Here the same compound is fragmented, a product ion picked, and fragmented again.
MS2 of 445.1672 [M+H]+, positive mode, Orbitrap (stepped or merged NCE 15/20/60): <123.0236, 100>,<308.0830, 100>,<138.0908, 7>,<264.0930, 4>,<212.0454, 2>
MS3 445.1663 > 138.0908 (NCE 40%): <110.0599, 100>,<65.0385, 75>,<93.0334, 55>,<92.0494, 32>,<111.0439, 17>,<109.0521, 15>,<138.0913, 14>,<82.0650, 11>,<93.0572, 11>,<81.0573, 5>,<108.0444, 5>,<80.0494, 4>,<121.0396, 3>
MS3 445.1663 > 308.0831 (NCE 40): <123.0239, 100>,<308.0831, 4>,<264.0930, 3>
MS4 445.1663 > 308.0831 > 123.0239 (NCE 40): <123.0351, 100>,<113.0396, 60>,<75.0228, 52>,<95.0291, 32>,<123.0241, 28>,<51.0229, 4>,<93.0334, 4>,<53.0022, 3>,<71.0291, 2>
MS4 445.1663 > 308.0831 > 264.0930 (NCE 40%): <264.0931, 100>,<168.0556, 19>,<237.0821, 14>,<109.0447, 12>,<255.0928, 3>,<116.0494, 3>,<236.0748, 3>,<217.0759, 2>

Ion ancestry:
C25H22FN4O3+ -(C17H10FN3O2)-> C8H12NO+
C25H22FN4O3+ -(C8H11NO)-> C17H11FN3O2+ -(C10H7N3O)-> C7H4FO+
C25H22FN4O3+ -(C8H11NO)-> C17H11FN3O2+ -(CO2)-> C16H11FN3+
- Neutral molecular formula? C25H21FN4O3
- Any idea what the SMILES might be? CCOc1ccc(NC(=O)c2cnn(-c3ccccc3)c2NC(=O)c2ccccc2F)cc1
